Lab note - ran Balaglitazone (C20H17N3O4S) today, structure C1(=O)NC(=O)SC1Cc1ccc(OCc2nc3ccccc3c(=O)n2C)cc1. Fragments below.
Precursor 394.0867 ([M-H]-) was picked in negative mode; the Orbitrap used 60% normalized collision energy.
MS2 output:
Dominant (30-100%)	151.022 / 72.975
Intermediate (5-30%)	159.056 / 150.014 / 102.035 / 71.967 / 145.030 / 177.067 / 199.038
Minor (0-5%)	214.062 / 179.017 / 60.975
